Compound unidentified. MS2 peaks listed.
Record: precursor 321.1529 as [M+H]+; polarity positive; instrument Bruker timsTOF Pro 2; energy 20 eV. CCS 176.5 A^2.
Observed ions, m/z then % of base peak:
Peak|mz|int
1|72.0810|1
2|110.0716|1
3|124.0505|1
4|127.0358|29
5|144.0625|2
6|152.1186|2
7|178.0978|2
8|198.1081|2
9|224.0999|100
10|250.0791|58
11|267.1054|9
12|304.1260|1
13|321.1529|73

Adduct [M+H]+ -> M = 321.1529 - 1.0073 = 320.1456 Da
The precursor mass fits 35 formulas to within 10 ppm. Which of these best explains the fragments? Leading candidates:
C11H16N10O2 -0.5 ppm, 100%
C16H18F2N4O +2.4 ppm, 100%
C9H21N8O3P -5.6 ppm, 100%
C9H15F3N10 +7.2 ppm, 100%
Coverage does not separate C16H18F2N4O from C11H16N10O2; the formula is C16H18F2N4O (+2.4 ppm, RDBE 9).
Fragment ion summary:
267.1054 C12H13F2N4O+, loss of C4H6
250.0791 C12H10F2N3O+, loss of C4H9N
224.0999 C11H12F2N3+, loss of C5H7NO
127.0358 C7H5F2+, loss of C9H14N4O
It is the C16H18F2N4O compound drawn as Cc1cnn(Cc2cc(F)ccc2F)c1NC(=O)NCC1CC1.
